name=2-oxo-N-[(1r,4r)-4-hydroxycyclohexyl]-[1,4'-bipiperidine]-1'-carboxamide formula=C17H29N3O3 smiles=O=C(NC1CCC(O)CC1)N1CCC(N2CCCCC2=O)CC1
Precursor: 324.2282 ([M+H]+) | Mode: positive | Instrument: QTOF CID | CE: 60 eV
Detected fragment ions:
67.0549 7 C5H7+; 70.0660 7 C4H8N+; 79.0549 10 C6H7+; 81.0707 21 C6H9+; 82.0659 26 C5H8N+; 84.0816 55 C5H10N+; 93.0711 3 C7H9+; 94.0655 5 C6H8N+; 95.0860 7 C7H11+; 97.0892 4 C6H11N+; 100.0762 81 C5H10NO+; 108.0821 3 C7H10N+; 110.0969 70 C7H12N+; 126.0916 4 C7H12NO+; 138.0917 100 C8H12NO+; 153.1029 8 C8H13N2O+; 166.1231 11 C10H16NO+; 181.0978 5 C9H13N2O2+; 183.1501 3 C10H19N2O+; 209.1290 6 C11H17N2O2+
